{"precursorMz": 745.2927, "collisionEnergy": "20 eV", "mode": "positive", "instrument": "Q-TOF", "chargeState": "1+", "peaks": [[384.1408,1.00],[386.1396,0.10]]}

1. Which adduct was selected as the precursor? [2M+Na]+
2. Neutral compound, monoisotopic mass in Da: 361.1512
3. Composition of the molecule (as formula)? C20H24FNO2S
4. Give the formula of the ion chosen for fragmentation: C40H48F2N2NaO4S2+
